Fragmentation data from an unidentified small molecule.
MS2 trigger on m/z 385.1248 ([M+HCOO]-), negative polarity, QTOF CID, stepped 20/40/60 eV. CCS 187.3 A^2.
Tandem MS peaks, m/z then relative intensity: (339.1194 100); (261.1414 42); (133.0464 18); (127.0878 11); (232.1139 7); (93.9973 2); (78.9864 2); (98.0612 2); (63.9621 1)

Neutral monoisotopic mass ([M+HCOO]-): 385.1248 - 44.9982 = 340.1266 Da
With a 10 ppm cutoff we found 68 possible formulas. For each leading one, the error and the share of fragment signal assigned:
C11H25ClN6S2 -1.4 ppm, 100%
C16H21FN2O3S +2.7 ppm, 100%
C12H20N8S2 +4.0 ppm, 100%
C14H18F2N6S -4.6 ppm, 100%
Coverage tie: C16H21FN2O3S and C12H20N8S2. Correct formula C16H21FN2O3S, mass error +2.7 ppm, RDBE 7.
Reading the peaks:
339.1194 C16H20FN2O3S-, loss of formic acid from the adduct (CH2O2)
261.1414 C15H18FN2O-, loss of C2H4O4S
232.1139 C14H15FNO-, loss of C3H7NO4S
133.0464 C9H6F-, loss of C8H16N2O5S
127.0878 C6H11N2O-, loss of C11H11FO4S
Portions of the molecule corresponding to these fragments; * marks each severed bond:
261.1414 *N1CCCC(C(=O)NC2CCc3cc(F)ccc32)C1
133.0464 *C1CCc2cc(F)ccc21
127.0878 *NC(=O)C1CCCN(*)C1
The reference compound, CS(=O)(=O)N1CCCC(C(=O)NC2CCc3cc(F)ccc32)C1, has the formula C16H21FN2O3S.
